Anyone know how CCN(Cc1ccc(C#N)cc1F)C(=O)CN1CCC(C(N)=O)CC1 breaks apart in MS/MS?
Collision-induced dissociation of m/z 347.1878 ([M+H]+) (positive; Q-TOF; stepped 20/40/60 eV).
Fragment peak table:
ProductMz	I(rel)
84.0807	0.03
94.0654	0.02
95.0735	0.02
96.0811	0.19
98.0603	0.18
112.0759	0.11
124.0760	0.11
134.0403	0.02
141.1026	1.00
330.1612	0.21
347.1881	0.44
CCS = 189.2
